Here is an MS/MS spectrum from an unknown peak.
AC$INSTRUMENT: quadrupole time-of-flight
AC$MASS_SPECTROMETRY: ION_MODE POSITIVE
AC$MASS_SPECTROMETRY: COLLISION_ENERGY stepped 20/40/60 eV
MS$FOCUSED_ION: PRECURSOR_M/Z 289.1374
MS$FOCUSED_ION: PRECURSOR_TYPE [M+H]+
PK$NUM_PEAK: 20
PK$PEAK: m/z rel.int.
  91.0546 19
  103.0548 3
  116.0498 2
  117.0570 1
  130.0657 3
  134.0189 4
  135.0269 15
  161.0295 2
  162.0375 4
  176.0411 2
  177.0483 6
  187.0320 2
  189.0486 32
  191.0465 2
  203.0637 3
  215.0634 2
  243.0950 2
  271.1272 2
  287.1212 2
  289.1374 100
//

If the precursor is [M+H]+, then M = 289.1374 - 1.0073 = 288.1301 Da.
Formula: C16H20N2OS, +1.7 ppm, RDBE 8 (one of 29 candidates at 10 ppm).
Fragment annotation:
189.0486 C10H9N2S+, loss of C6H12O
177.0483 C9H9N2S+, loss of C7H12O
162.0375 C9H8NS+, loss of C7H13NO
91.0546 C7H7+, loss of C9H14N2OS
We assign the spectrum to 2-[1-(5-phenyl-1,3-thiazol-2-yl)piperidin-4-yl]ethan-1-ol, formula C16H20N2OS, SMILES OCCC1CCN(c2ncc(-c3ccccc3)s2)CC1.
